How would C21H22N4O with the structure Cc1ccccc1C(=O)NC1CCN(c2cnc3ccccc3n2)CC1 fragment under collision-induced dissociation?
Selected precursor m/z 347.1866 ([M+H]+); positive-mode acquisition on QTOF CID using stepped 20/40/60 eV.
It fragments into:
- 347.1873, 580 [C21H23N4O+]
- 212.1189, 55 [C13H14N3+]
- 184.0876, 23 [C11H10N3+]
- 158.0720, 96 [C9H8N3+]
- 129.0453, 62 [C8H5N2+]
- 119.0497, 1000 [C8H7O+]
- 91.0548, 533 [C7H7+]
